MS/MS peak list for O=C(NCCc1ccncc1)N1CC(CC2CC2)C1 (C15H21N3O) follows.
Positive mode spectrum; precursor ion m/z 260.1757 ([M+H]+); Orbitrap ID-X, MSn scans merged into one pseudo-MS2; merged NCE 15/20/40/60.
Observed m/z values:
106.0650 1.000 / 95.0491 0.183 / 155.1179 0.119 / 51.0229 0.104 / 260.1761 0.084 / 96.0443 0.082 / 79.0541 0.074 / 77.0385 0.049
